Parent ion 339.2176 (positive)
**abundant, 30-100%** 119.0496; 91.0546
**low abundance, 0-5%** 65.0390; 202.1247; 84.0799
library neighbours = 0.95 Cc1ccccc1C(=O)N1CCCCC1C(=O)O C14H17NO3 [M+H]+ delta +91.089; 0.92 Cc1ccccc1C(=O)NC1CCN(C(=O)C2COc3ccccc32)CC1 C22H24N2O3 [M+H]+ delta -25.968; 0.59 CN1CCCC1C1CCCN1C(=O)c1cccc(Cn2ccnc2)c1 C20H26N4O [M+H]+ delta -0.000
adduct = [M+H]+
neutral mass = 338.2107
candidate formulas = C20H26N4O (-1.0 ppm), C12H28ClFN8 (-1.8 ppm), C19H30O5 (+3.0 ppm), C13H23FN10 (+3.6 ppm), C14H31ClN4O3 (+5.5 ppm); 23 CHNOPSFCl formulas within 10 ppm
formula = C20H26N4O
diagnostic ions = 91.0546 = benzyl/tropylium
rdbe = 10
smiles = O=C(c1cccc(CN2CCCC2)c1)N1CCCC(n2ccnc2)C1
name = 3-(1H-imidazol-1-yl)-1-{3-[(pyrrolidin-1-yl)methyl]benzoyl}piperidine
instrument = Bruker timsTOF Pro 2
collision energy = 60 eV
ccs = 174.9
